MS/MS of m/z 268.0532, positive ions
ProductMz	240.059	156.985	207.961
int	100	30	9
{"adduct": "[M+H-H2O]+", "formula": "C13H13ClFNO3", "fragments": "240.059 C12H12ClFNO+, 156.985 C7H3ClFO+", "neutral_losses": "CO (carbon monoxide) to 240.059", "smiles": "O=C(NC1(C(=O)O)CCCC1)c1cccc(F)c1Cl", "instrument": "Orbitrap ID-X", "collision_energy": "NCE 15%"}
